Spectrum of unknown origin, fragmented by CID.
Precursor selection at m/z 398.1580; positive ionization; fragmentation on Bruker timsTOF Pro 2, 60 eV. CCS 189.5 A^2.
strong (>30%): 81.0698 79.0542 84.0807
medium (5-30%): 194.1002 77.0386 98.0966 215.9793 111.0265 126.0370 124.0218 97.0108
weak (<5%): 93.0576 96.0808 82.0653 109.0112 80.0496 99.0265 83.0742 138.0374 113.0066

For [M+H]+ the neutral molecule weighs 398.1580 - 1.0073 = 397.1507.
The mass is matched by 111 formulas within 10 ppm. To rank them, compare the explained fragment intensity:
C13H22F3N7O2S -0.1 ppm, 100%
C16H24FN7S2 -2.9 ppm, 100%
C14H27N3O8S -2.9 ppm, 100%
C18H27N3O3S2 +3.4 ppm, 100%
C12H21F2N7O6 -3.6 ppm, 100%
Equally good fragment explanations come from C18H27N3O3S2 and C16H24FN7S2. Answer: C18H27N3O3S2, with +3.4 ppm error and RDBE 7.
What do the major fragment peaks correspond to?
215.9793 C7H6NO3S2+, loss of C11H22N2
126.0370 C6H8NS+, loss of C12H20N2O3S
124.0218 C6H6NS+, loss of C12H22N2O3S
111.0265 C6H7S+, loss of C12H21N3O3S
98.0966 C6H12N+, loss of C12H16N2O3S2
84.0807 C5H10N+, loss of C13H18N2O3S2; tetrahydropyridinium (piperidine type)
81.0698 C6H9+, loss of C12H19N3O3S2
79.0542 C6H7+, loss of C12H21N3O3S2
77.0386 C6H5+, loss of C12H23N3O3S2
Fragmentation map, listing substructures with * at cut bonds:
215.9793 *C(=O)NCCc1ccc(S(*)(=O)=O)s1
126.0370 *NCCc1ccc(*)s1
124.0218 *NCCc1ccc(*)s1
111.0265 *CCc1ccc(*)s1
Name: 1-methyl-N-{2-[5-(piperidine-1-sulfonyl)thiophen-2-yl]ethyl}-2-azabicyclo[2.1.1]hexane-2-carboxamide; Formula: C18H27N3O3S2; SMILES: CC12CC(CN1C(=O)NCCc1ccc(S(=O)(=O)N3CCCCC3)s1)C2
